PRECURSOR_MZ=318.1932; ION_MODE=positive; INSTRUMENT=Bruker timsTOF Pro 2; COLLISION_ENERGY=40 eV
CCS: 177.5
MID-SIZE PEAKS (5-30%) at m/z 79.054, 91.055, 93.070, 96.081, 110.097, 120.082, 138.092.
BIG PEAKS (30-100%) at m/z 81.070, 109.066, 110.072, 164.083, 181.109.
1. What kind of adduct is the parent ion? [M+H]+
2. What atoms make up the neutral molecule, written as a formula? C16H23N5O2
3. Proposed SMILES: Cn1cc(N2CCC(NC(=O)C3CC34CCNCC4)C2=O)cn1
